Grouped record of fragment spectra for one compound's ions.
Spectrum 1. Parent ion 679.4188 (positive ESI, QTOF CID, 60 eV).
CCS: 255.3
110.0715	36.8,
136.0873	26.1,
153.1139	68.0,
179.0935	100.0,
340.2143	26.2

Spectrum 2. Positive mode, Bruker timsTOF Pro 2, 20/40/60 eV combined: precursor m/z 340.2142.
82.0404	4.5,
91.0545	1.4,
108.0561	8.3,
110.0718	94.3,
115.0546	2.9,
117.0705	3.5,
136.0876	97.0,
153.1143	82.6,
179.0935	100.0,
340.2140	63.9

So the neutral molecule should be 339.2058 from 679.4188 as [2M+H]+, 339.2069 from 340.2142 as [M+H]+.
What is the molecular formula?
C19H25N5O
For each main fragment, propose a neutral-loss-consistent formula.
from the [2M+H]+ precursor, 340.2143 C19H26N5O+, 179.0935 C8H11N4O+, 153.1139 C7H13N4+, 136.0873 C7H10N3+, 110.0715 C5H8N3+
Translate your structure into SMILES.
Cc1ccccc1C1(CNC(=O)NC(C)c2nnc3n2CCC3)CC1
